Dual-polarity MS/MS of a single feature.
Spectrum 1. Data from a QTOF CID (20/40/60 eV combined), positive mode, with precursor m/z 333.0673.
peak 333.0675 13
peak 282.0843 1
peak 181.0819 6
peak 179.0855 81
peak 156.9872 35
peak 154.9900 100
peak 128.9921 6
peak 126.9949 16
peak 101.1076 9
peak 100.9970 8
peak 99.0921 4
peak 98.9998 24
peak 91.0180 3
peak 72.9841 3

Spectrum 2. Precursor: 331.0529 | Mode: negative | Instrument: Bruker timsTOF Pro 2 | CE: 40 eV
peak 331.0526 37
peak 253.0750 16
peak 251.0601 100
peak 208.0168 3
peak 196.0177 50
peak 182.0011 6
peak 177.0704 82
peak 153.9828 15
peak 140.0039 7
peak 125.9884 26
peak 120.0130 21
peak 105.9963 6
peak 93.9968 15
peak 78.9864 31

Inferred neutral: 332.0600 from 333.0673 as [M+H]+, 332.0602 from 331.0529 as [M-H]-
1. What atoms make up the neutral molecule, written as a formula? C13H17ClN2O4S
2. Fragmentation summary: from the [M+H]+ precursor, 179.0855 C6H15N2O2S+, 154.9900 C7H4ClO2+, 126.9949 C6H4ClO+, 101.1076 C5H13N2+, 98.9998 C5H4Cl+
3. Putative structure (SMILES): CS(=O)(=O)N1CCCN(C(=O)c2ccc(O)c(Cl)c2)CC1
4. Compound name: 2-chloro-4-(4-methanesulfonyl-1,4-diazepane-1-carbonyl)phenol
